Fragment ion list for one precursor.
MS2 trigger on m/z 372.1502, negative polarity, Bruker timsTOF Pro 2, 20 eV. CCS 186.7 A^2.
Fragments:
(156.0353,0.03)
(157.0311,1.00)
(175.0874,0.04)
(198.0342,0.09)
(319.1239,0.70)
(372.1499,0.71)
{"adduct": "[M-H]-", "neutral_mass": "373.1572", "precursor_ion": "C18H22N5O2S-", "fragments": "319.1239 C15H19N4O2S-, 198.0342 C7H8N3O2S-", "formula": "C18H23N5O2S", "rdbe": "10", "groups": "amide; nitrile; thioether; benzene ring", "name": "N-(2-cyanoethyl)-N-(3,5-dimethylphenyl)-2-[(5-hydroxy-4-propyl-4H-1,2,4-triazol-3-yl)sulfanyl]acetamide", "smiles": "CCCn1c(O)nnc1SCC(=O)N(CCC#N)c1cc(C)cc(C)c1"}
